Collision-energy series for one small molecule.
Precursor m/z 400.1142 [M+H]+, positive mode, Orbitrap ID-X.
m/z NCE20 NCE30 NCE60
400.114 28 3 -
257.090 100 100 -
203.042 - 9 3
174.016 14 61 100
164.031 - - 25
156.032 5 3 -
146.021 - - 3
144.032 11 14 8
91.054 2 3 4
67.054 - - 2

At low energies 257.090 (C12H12F3N2O+) dominates the spectrum; 174.016 (C7H3F3NO+) does so at high energies.
Give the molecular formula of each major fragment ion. 257.090 C12H12F3N2O+; 174.016 C7H3F3NO+; 144.032 C5H7ClN3+
Suggest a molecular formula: C17H17ClF3N5O
Deduced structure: CN(c1ncc(Cl)cn1)C1CCN(C(=O)c2ccc(C(F)(F)F)nc2)CC1
